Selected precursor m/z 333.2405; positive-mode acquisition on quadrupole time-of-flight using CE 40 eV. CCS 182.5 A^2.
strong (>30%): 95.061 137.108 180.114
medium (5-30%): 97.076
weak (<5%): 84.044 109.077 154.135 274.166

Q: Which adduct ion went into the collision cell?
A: [M+H]+
Q: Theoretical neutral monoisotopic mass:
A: 332.2325
Q: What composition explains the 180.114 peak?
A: C9H14N3O+
Q: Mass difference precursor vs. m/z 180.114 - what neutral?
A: C8H15N3
Q: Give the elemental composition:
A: C17H28N6O
Q: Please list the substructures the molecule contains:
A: urea; pyrazole
Q: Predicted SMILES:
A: CCCN(Cc1cnn(C)c1)C(=O)NC(C)Cn1nc(C)cc1C
